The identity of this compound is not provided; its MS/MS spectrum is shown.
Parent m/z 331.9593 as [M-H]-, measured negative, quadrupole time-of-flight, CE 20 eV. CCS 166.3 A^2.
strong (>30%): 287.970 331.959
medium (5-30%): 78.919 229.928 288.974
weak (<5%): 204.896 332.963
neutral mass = 332.9670
precursor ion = C11H11BrNO4S-
fragments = 287.970 C10H11BrNO2S-, 229.928 C7H5BrNOS-, 78.919 Br-
neutral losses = CO2 (carbon dioxide) to 287.970
diagnostic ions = 78.919 = bromide
formula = C11H12BrNO4S
rdbe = 6
groups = carboxylic acid, amide, morpholine, thiophene, aryl bromide
smiles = O=C(O)CC1COCCN1C(=O)c1csc(Br)c1
name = 2-[4-(5-bromothiophene-3-carbonyl)morpholin-3-yl]acetic acid
